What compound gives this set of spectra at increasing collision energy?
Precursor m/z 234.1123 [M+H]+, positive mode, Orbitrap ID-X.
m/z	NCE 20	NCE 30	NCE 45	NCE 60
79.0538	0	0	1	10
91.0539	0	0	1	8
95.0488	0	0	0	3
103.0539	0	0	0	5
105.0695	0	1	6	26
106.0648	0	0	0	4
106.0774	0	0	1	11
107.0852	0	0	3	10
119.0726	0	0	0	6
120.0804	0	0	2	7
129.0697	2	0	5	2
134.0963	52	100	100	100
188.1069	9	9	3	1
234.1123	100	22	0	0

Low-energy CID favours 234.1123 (C13H16NO3+), whereas high-energy CID favours 134.0963 (C9H12N+).
Main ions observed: 134.0963 C9H12N+; 106.0774 C8H10+; 105.0695 C8H9+. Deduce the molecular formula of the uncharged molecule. C13H15NO3. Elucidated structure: Cc1ccc(N2CC(C(=O)O)CC2=O)cc1C.
